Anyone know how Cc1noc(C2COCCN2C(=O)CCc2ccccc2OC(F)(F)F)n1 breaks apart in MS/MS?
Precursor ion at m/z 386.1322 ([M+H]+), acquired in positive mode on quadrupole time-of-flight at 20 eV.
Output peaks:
major: 189.0531 [C9H8F3O+], 170.0933, 86.0606 [C4H8NO+]
moderate: 217.0473 [C10H8F3O2+], 386.1324 [C17H19F3N3O4+], 302.0994 [C14H15F3NO3+], 175.0375 [C8H6F3O+]
